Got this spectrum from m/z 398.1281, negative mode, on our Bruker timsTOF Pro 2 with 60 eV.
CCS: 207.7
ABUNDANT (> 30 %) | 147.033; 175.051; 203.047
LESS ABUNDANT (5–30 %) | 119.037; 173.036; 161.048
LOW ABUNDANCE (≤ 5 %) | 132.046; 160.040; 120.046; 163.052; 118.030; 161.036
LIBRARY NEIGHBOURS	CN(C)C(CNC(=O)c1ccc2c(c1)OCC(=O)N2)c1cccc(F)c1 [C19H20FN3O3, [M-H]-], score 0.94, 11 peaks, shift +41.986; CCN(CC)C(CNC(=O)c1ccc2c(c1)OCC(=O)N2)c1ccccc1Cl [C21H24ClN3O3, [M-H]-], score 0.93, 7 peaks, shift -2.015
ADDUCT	[M-H]-
FORMULA	C21H22ClN3O3
FRAGMENTS	203.047 C10H7N2O3-, 175.051 C9H7N2O2-, 173.036 C9H5N2O2-
SMILES	O=C1COc2cc(C(=O)NCC(c3cccc(Cl)c3)N3CCCC3)ccc2N1
